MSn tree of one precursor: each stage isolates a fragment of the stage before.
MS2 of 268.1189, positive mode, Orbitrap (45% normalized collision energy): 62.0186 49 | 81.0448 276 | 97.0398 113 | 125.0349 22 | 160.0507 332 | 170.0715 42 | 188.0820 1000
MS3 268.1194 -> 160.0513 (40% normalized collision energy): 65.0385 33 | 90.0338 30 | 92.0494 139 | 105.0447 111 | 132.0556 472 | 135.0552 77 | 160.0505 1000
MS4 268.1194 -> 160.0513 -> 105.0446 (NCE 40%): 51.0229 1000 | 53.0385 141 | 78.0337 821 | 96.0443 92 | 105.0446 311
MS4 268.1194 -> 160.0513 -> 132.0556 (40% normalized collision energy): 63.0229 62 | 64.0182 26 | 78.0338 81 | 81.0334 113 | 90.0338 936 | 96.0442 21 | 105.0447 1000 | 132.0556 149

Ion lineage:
C14H14N5O+ -(C6H8N2)-> C8H6N3O+ -(C2HNO)-> C6H5N2+
C14H14N5O+ -(C6H8N2)-> C8H6N3O+ -(CO)-> C7H6N3+
1. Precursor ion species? [M+H]+
2. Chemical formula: C14H13N5O
3. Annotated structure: CCn1c(NC(=O)c2cnccn2)nc2ccccc21
